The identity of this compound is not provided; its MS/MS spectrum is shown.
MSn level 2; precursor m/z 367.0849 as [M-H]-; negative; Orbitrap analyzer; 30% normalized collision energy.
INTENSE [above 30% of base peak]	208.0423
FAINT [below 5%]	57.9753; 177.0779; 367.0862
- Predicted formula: C16H15F3N4OS
- Please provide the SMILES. CCCc1cc(=O)nc2[nH]nc(SCc3cccc(C(F)(F)F)c3)n12
